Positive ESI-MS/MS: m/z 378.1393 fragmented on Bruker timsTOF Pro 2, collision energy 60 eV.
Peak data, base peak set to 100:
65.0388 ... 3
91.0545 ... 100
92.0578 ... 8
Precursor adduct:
[M+H]+
Neutral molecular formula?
C20H19N5OS
Rings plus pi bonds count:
14
Which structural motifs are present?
amide, nitrile, thioether, benzene ring
Deduced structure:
Cc1nnc(SC(C)C(=O)Nc2cccc(C#N)c2)n1Cc1ccccc1
Which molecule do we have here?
2-[(4-benzyl-5-methyl-4H-1,2,4-triazol-3-yl)sulfanyl]-N-(3-cyanophenyl)propanamide
